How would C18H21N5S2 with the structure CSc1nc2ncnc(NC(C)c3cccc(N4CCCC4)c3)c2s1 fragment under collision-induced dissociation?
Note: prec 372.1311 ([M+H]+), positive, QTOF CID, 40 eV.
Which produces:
132.0808	45	C9H10N+
172.1123	132	C12H14N+
174.1280	999	C12H16N+
181.9848	31	C6H4N3S2+
183.9878	62	C5H4N4S2+
199.0109	826	C6H7N4S2+
Collision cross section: 189.4
